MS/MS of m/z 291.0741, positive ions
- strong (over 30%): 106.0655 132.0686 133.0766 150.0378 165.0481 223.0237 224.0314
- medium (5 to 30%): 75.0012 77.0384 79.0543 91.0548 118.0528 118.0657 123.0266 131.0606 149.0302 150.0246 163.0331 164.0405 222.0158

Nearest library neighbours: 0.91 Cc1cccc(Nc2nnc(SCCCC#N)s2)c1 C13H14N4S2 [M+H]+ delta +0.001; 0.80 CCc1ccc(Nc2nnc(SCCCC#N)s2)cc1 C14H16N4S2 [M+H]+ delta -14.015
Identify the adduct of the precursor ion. [M+H]+
From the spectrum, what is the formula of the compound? C13H14N4S2
Annotated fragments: 224.0314 C9H10N3S2+, 223.0237 C9H9N3S2+, 222.0158 C9H8N3S2+, 106.0655 C7H8N+, 91.0548 C7H7+, 79.0543 C6H7+, 77.0384 C6H5+
Key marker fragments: 77.0384 = phenyl
Give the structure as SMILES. N#CCCCSc1nnc(Nc2ccc(C)cc2)s1
Which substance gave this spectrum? 4-({5-[(4-methylphenyl)amino]-1,3,4-thiadiazol-2-yl}sulfanyl)butanenitrile
MS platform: Bruker timsTOF Pro 2
Collision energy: 40 eV
CCS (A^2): 165.7
